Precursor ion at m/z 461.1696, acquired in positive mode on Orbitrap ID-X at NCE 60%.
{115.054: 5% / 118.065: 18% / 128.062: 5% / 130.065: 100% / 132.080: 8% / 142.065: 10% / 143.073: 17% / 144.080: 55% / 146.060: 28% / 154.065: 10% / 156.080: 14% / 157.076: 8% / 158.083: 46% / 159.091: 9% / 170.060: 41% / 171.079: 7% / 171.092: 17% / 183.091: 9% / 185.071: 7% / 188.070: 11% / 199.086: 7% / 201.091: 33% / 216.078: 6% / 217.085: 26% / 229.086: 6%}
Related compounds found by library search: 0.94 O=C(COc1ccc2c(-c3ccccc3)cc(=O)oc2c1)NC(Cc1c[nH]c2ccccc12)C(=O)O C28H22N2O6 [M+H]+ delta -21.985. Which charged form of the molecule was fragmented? [M+H]+. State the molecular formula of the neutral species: C26H24N2O6. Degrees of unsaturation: 16. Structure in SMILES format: Cc1c(OCC(=O)NC(Cc2c[nH]c3ccccc23)C(=O)O)ccc2c3c(c(=O)oc12)CCC3. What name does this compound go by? EiM07-17170.
